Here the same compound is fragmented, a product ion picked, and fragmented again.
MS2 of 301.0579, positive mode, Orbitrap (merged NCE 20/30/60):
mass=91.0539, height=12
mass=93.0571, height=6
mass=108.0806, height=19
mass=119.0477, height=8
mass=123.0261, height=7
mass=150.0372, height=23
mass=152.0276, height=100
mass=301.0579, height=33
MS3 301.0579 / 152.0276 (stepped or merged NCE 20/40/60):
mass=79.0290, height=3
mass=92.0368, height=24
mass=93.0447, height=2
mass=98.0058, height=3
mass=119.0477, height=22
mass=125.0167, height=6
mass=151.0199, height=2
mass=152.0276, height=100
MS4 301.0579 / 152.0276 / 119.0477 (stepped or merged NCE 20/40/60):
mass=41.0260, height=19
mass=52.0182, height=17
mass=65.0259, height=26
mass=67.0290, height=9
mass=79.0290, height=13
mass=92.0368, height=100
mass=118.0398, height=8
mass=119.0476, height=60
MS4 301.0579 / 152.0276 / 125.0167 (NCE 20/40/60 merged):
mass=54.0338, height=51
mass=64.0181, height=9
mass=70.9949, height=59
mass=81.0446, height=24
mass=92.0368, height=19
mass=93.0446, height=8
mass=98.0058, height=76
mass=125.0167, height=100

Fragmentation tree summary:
C14H13N4S2+, minus C8H7NS gives C6H6N3S+, minus HS gives C6H5N3+
C14H13N4S2+, minus C8H7NS gives C6H6N3S+, minus CHN gives C5H5N2S+
Adduct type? [M+H]+
Formula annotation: C14H12N4S2
Canonical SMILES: Cc1ccc(NC(=S)Nc2ccc3nsnc3c2)cc1
